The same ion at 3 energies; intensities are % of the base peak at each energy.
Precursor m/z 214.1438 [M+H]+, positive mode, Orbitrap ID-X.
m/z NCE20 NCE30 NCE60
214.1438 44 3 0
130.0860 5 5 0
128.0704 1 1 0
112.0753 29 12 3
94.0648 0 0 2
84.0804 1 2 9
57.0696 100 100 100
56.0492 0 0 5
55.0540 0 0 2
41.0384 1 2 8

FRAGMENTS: 112.0753 C6H10NO+, 57.0696 C4H9+
FORMULA: C11H19NO3
SMILES: CC(C)(C)C(=O)N1CCC(C(=O)O)CC1
